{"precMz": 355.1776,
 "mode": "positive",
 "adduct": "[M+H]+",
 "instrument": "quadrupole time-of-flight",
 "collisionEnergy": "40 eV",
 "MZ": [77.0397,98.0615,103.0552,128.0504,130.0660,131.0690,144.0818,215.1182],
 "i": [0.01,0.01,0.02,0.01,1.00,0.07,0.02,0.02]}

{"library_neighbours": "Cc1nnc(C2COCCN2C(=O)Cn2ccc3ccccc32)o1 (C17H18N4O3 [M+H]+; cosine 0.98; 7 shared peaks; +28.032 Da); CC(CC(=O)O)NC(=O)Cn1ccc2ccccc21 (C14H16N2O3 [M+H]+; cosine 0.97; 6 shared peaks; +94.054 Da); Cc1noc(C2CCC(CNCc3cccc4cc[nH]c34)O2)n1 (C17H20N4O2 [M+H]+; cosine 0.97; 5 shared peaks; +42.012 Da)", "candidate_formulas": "C18H30Cl2F2 (+3.0 ppm), C19H22N4O3 (+3.2 ppm), C14H28F2N4S2 (-5.7 ppm), C19H25ClF2N2 (+8.2 ppm), C12H27FN6OS2 (+8.9 ppm); 51 CHNOPSFCl formulas within 10 ppm", "formula": "C19H22N4O3", "precursor_ion": "C19H23N4O3+", "groups": "amide; benzene ring; indole; morpholine", "smiles": "c1cc2ccccc2n1CC(=O)N1CCOCC1c1nnc(C(C)C)o1"}
